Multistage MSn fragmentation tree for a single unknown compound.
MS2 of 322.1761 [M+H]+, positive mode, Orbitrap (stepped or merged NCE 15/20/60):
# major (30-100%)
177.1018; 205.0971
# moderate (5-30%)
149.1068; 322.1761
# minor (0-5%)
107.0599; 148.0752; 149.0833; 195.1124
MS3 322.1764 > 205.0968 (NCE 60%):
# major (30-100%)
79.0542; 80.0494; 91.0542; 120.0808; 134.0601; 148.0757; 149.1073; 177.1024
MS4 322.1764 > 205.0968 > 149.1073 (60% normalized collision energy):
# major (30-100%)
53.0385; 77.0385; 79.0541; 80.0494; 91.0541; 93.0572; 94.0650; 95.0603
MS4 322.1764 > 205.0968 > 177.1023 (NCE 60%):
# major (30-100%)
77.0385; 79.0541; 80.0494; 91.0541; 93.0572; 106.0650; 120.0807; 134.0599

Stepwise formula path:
C16H24N3O4+ -(C5H11NO2)-> C11H13N2O2+ -(C2O2)-> C9H13N2+
C16H24N3O4+ -(C5H11NO2)-> C11H13N2O2+ -(CO)-> C10H13N2O+
FORMULA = C16H23N3O4
SMILES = CC(C)C(NC(=O)Cn1nc2c(cc1=O)CCCCC2)C(=O)O
NAME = 3-Methyl-2-(2-(3-oxo-2H,3H,5H,6H,7H,8H,9H-cyclohepta(C)pyridazin-2-YL)acetamido)butanoic acid
